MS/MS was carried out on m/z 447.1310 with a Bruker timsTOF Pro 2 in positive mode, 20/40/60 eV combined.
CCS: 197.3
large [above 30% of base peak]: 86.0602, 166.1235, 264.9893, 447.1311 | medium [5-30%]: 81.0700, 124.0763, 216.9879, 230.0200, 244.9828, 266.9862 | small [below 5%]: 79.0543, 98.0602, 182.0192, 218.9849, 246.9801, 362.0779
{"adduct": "[M+H]+", "formula": "C23H24ClFN2O2S", "name": "2-[(4-chlorophenyl)sulfanyl]-6-fluoro-N-[4-(2-oxopyrrolidin-1-yl)cyclohexyl]benzamide", "smiles": "O=C(NC1CCC(N2CCCC2=O)CC1)c1c(F)cccc1Sc1ccc(Cl)cc1"}
